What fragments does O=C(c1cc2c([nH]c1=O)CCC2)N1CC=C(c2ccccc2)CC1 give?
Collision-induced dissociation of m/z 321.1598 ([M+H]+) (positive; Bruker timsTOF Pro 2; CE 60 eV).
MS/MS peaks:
79.055 15
91.054 10
106.066 12
127.055 10
128.062 52
134.060 24
162.056 100
CCS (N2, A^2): 183.0
